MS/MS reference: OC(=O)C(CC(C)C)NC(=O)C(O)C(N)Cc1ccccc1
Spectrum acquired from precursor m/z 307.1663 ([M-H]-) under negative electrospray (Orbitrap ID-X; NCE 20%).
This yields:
{"peaks": [[114.0918, 3], [130.0867, 12], [133.0653, 2], [144.1023, 7], [188.0919, 3], [229.0607, 3], [263.1755, 9], [307.1654, 100]]}
